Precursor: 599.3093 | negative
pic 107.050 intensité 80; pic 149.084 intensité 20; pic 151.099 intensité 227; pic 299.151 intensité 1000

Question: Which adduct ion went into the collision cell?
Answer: [2M-H]-
Question: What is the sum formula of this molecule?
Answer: C16H20N4O2
Question: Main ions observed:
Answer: 299.151 C16H19N4O2-, 151.099 C7H11N4-, 107.050 C7H7O-
Question: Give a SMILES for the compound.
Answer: Cc1ccc(OCC(=O)N2CCC(c3nnc[nH]3)CC2)cc1
Question: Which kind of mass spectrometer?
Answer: Bruker timsTOF Pro 2
Question: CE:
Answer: 20/40/60 eV combined
Question: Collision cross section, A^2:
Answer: 251.0
